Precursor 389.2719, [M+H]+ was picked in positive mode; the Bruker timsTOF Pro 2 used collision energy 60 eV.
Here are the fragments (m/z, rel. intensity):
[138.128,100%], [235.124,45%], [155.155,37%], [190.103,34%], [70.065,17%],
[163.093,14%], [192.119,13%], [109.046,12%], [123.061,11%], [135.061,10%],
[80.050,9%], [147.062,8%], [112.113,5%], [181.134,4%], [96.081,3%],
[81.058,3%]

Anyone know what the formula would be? C22H33FN4O
What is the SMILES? c1cc(C2CCNCC2CNC(=O)N2CCC3(CCNCC3)CC2)ccc1F
